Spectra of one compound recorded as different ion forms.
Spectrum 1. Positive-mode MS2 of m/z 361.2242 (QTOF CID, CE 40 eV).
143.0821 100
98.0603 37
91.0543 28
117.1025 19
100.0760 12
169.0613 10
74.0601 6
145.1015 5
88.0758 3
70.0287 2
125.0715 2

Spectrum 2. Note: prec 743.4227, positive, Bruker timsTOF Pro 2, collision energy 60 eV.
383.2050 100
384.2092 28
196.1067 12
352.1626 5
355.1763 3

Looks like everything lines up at 360.2169 from 361.2242 as [M+H]+, 360.2167 from 743.4227 as [2M+Na]+ neutral.
formula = C19H28N4O3
fragments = from the [M+H]+ precursor, 143.0821 C6H11N2O2+, 117.1025 C5H13N2O+, 100.0760 C5H10NO+, 98.0603 C5H8NO+, 91.0543 C7H7+
smiles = CNC(=O)NCC1CN(C(=O)NCC2(c3ccccc3)CCC2)CCO1
